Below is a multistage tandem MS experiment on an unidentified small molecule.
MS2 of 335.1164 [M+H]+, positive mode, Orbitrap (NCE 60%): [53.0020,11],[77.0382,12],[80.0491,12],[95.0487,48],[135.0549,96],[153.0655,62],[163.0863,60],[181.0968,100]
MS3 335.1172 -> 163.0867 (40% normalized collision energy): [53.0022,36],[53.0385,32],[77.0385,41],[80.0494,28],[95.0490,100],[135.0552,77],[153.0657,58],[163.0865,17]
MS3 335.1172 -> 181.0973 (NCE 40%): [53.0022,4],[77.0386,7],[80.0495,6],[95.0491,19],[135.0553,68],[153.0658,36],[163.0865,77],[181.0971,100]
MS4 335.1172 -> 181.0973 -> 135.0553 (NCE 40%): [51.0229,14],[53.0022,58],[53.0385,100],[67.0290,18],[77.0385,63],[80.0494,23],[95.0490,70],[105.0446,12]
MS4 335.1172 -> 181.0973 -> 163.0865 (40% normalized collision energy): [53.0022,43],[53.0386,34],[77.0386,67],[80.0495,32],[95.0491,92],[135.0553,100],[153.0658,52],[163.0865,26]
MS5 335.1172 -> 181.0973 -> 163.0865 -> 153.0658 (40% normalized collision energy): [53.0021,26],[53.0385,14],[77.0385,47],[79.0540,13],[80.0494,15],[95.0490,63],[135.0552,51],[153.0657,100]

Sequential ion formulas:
C15H19N4O3S+ -(C6H8N2O2S)-> C9H11N2O+
formula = C15H18N4O3S
smiles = CCn1nc(C(=O)Nc2ccnc(S(C)(=O)=O)c2)cc1C1CC1
